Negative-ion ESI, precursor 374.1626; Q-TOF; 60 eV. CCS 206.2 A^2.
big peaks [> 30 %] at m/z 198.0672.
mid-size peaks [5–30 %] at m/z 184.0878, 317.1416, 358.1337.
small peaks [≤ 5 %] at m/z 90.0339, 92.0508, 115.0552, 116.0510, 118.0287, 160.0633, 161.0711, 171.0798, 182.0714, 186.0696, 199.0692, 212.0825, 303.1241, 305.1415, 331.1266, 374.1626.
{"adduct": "[M-H]-", "candidate_formulas": "C21H21N5O2 (+0.9 ppm), C20H25NO6 (+4.5 ppm), C13H26ClN9S (-5.8 ppm), C19H31Cl2NO2 (-8.8 ppm); 70 CHNOPSFCl formulas within 10 ppm", "formula": "C21H21N5O2", "precursor_ion": "C21H20N5O2-", "fragments": "358.1337 C20H16N5O2-, 317.1416 C19H17N4O-, 212.0825 C12H10N3O-, 198.0672 C11H8N3O-, 184.0878 C11H10N3-, 182.0714 C11H8N3-, 92.0508 C6H6N-", "smiles": "Cc1ccccc1-c1cc(NC(=O)c2ccc(N3CCNC3=O)cc2)n(C)n1"}
